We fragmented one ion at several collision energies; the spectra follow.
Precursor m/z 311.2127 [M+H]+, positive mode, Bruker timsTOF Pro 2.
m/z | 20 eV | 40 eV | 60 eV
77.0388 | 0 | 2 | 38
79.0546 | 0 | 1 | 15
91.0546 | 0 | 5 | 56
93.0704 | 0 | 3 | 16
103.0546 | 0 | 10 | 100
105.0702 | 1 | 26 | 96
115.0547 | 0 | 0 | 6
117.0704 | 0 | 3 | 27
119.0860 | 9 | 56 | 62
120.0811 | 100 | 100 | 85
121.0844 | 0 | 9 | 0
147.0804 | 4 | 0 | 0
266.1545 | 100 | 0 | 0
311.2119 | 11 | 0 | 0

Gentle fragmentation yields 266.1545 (C18H20NO+) as the main ion, while stronger fragmentation makes 103.0546 (C8H7+) the main ion.
Fragments: 266.1545 C18H20NO+, 120.0811 C8H10N+, 119.0860 C9H11+, 117.0704 C9H9+, 105.0702 C8H9+, 103.0546 C8H7+, 93.0704 C7H9+, 91.0546 C7H7+
Formula: C20H26N2O
Smiles: C(CNC(=O)CCc1cccc(C)c1)(c1ccccc1)N(C)C
